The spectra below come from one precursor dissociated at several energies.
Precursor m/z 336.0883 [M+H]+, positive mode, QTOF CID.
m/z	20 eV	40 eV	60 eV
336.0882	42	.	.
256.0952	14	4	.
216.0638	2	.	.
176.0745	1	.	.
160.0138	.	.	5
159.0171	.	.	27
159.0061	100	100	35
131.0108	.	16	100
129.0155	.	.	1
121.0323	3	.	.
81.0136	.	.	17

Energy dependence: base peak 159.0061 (C7H2F3O+) at low CE -> 131.0108 (C6H2F3+) at high CE.
1. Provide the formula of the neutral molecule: C14H16F3NO3S
2. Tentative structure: CC(CS(C)(=O)=O)N(C(=O)c1cc(F)c(F)c(F)c1)C1CC1
